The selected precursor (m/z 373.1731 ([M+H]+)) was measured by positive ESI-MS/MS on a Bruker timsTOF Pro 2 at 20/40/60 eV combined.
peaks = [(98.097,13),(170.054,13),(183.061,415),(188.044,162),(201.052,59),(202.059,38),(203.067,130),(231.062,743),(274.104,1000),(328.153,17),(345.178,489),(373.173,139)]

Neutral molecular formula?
C21H22F2N2O2
Canonical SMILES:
c1cc(-c2ccc(C(=O)N3CCNC(=O)C3C(C)C)cc2F)c(C)cc1F
